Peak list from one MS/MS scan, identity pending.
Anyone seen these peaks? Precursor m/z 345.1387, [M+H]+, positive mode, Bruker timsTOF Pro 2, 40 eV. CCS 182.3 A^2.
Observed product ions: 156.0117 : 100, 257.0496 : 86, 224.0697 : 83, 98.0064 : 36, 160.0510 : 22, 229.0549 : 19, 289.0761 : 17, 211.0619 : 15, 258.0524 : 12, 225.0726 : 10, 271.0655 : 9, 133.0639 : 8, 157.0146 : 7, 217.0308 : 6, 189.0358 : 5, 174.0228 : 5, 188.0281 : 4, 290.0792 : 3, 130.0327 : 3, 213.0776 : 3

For [M+H]+ the neutral molecule weighs 345.1387 - 1.0073 = 344.1314.
We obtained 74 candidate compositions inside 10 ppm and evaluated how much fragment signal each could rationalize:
C15H14F2N8 +1.4 ppm, 83%
C17H20N4O2S +2.1 ppm, 95%
C12H21ClN8S +4.6 ppm, 89%
Top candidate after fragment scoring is C17H20N4O2S at +2.1 ppm with RDBE 10.
Fragment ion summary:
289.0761 C13H13N4O2S+, loss of butene (C4H8)
271.0655 C13H11N4OS+, loss of C4H10O
257.0496 C12H9N4OS+, loss of C5H12O
229.0549 C11H9N4S+, loss of C6H12O2
160.0510 C8H6N3O+, loss of C9H15NOS
156.0117 C6H6NO2S+, loss of C11H15N3
98.0064 C4H4NS+, loss of C13H17N3O2
Substructure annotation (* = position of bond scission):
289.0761 *n1c(NC(=O)c2csc(COC)n2)nc2ccccc21
257.0496 *Cc1nc(C(=O)Nc2nc3ccccc3n2*)cs1
160.0510 *C(=O)Nc1nc2ccccc2n1*
156.0117 *C(=O)c1csc(COC)n1
The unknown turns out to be N-(1-tert-butyl-1H-1,3-benzodiazol-2-yl)-2-(methoxymethyl)-1,3-thiazole-4-carboxamide; its formula is C17H20N4O2S and its SMILES is COCc1nc(C(=O)Nc2nc3ccccc3n2C(C)(C)C)cs1.
